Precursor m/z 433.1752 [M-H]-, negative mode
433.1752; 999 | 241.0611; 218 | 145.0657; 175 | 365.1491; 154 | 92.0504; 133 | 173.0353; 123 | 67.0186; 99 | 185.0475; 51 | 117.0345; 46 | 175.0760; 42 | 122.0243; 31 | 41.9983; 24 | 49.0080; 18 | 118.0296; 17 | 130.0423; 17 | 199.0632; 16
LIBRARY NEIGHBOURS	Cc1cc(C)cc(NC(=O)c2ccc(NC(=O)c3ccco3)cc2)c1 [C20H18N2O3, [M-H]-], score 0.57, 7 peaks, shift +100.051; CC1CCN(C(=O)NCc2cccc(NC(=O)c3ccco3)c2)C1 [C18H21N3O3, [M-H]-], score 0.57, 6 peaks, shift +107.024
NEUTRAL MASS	434.1842
CANDIDATE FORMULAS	C15H27ClF4N6O2 (+1.1 ppm), C18H31N2O8P (+1.6 ppm), C20H32ClF5S (-2.0 ppm), C21H27F5N2S (+2.2 ppm), C25H26N2O5 (-3.9 ppm); 90 CHNOPSFCl formulas within 5 ppm
FORMULA	C25H26N2O5
CLASS	Anilides
NAME	JW 55
SMILES	COc1ccc(C2(CNC(=O)c3ccc(NC(=O)c4ccco4)cc3)CCOCC2)cc1
INSTRUMENT	Orbitrap ID-X, MSn scans merged into one pseudo-MS2
COLLISION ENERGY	stepped or merged NCE 20/40/45/60
